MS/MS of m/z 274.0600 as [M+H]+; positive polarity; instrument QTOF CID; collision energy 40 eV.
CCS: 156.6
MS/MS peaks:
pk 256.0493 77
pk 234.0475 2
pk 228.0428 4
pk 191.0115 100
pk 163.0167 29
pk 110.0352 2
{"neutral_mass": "273.0525", "precursor_ion": "C11H8F4N3O+", "neutral_losses": "H2O (water) to 256.0493", "formula": "C11H7F4N3O", "rdbe": "8", "groups": "amide, benzene ring, pyrazole, trifluoromethyl, aryl fluoride", "name": "2-fluoro-N-(1H-pyrazol-3-yl)-3-(trifluoromethyl)benzamide", "smiles": "O=C(Nc1cc[nH]n1)c1cccc(C(F)(F)F)c1F"}
